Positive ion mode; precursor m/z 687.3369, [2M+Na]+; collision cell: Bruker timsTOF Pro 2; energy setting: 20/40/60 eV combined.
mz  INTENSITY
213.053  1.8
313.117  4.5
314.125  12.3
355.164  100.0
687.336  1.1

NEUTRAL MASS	332.1736
FORMULA	C18H24N2O4
SMILES	CN(C)C(=O)C1CCN(C(=O)c2ccc(OCC=C)c(OC)c2)C1
NAME	1-[3-methoxy-4-(prop-2-en-1-yloxy)benzoyl]-N,N-dimethylpyrrolidine-3-carboxamide
